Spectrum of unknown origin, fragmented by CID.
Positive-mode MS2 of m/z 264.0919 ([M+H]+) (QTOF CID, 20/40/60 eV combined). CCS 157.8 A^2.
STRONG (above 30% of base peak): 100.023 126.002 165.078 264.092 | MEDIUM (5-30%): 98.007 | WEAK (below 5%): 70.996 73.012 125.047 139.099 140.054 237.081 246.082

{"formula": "C11H13N5OS", "name": "N-(4-cyclopropyl-5-methyl-4H-1,2,4-triazol-3-yl)-4-methyl-1,3-thiazole-5-carboxamide", "smiles": "Cc1ncsc1C(=O)Nc1nnc(C)n1C1CC1"}
